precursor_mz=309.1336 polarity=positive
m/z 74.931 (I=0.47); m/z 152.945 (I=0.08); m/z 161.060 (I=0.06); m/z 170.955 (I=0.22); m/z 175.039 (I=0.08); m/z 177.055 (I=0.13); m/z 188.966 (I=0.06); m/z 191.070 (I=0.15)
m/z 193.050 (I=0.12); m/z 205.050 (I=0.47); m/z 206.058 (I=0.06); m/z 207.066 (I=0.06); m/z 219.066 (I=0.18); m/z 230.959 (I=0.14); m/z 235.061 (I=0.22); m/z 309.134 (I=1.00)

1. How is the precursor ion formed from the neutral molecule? [M+H]+
2. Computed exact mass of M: 308.1260
3. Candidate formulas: C16H20O6 (+1.1 ppm), C14H20ClF3N2 (-1.3 ppm), C17H16N4O2 (-3.3 ppm), C10H21F4N2O2P (-4.4 ppm); 19 CHNOPSFCl formulas within 5 ppm
4. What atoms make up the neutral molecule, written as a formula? C16H20O6
5. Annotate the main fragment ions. 235.061 C12H11O5+, 219.066 C12H11O4+, 206.058 C11H10O4+, 205.050 C11H9O4+, 193.050 C10H9O4+, 191.070 C11H11O3+, 177.055 C10H9O3+, 175.039 C10H7O3+
6. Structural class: Phenylpropanoids and polyketides > Coumarins and derivatives
7. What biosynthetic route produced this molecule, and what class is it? Shikimates and Phenylpropanoids > Coumarins
8. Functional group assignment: alcohol; methoxy; benzene ring
9. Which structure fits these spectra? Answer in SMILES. COc1cc2oc(=O)ccc2c(OC)c1CC(O)C(C)(C)O
10. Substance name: Toddalolactone
11. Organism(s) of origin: Toddalia asiatica
12. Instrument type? Orbitrap ID-X
13. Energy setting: merged NCE 20/60
